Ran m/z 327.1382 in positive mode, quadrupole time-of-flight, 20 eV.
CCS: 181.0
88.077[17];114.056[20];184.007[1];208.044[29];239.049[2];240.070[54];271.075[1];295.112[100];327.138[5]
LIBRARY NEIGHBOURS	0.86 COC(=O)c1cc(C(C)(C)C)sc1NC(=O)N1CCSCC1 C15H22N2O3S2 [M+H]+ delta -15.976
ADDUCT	[M+H]+
CANDIDATE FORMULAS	C14H20FN4O2P (+0.4 ppm), C8H19F5N6S (-0.9 ppm), C15H22N2O4S (+2.7 ppm), C14H21F3O5 (-9.8 ppm); 54 CHNOPSFCl formulas within 10 ppm
FORMULA	C15H22N2O4S
PRECURSOR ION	C15H23N2O4S+
NEUTRAL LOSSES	CH4O (methanol) to 295.112; C4H9NO (morpholine) to 240.070
SMILES	COC(=O)c1cc(C(C)(C)C)sc1NC(=O)N1CCOCC1
NAME	methyl 5-tert-butyl-2-[(morpholine-4-carbonyl)amino]thiophene-3-carboxylate
